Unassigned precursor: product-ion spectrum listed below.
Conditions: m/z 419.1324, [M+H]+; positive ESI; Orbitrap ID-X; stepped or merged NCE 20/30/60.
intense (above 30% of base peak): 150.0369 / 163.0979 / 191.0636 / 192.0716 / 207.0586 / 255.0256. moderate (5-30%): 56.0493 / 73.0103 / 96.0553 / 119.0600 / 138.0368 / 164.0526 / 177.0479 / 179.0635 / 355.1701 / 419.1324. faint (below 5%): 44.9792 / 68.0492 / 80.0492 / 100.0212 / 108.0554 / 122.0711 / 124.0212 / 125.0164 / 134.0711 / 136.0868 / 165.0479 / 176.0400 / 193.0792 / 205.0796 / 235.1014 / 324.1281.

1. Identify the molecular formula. C18H22N6O2S2
2. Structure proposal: c1(N2CCN(S(=O)(=O)c3cc(-c4nc(C)cs4)n(C)c3C)CC2)ncccn1
